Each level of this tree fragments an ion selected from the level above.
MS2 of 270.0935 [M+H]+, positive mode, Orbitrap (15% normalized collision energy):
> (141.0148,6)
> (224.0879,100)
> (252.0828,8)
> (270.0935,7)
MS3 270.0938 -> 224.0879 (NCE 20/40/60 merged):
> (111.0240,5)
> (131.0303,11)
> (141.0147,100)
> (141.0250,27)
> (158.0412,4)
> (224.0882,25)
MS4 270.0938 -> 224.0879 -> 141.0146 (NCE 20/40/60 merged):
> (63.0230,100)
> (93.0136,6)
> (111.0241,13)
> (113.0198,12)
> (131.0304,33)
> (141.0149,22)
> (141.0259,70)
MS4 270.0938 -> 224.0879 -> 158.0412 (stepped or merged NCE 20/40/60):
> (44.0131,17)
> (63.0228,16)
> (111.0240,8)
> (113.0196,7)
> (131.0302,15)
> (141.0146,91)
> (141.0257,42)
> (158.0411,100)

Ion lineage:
C13H14F2NO3+ -(CH2O2)-> C12H12F2NO+ -(C5H9N)-> C7H3F2O+
C13H14F2NO3+ -(CH2O2)-> C12H12F2NO+ -(C5H6)-> C7H6F2NO+
1. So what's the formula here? C13H13F2NO3
2. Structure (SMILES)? c1(C(=O)NC2(C(=O)O)CCCC2)cc(F)ccc1F
